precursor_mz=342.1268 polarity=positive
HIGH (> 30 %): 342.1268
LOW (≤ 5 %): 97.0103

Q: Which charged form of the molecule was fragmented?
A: [M+H]+
Q: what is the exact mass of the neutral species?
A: 341.1200
Q: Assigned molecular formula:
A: C16H13F2N7
Q: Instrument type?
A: Orbitrap ID-X
Q: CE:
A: 20% (normalized)
